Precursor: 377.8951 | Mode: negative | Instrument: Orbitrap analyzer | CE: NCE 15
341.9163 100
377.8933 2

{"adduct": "[M-H]-", "formula": "C8H8Cl3N3O4S2", "class": "Benzene and substituted derivatives / Benzenesulfonamides", "smiles": "Nc1cc(C(Cl)=C(Cl)Cl)c(S(N)(=O)=O)cc1S(N)(=O)=O", "name": "Clorsulon"}
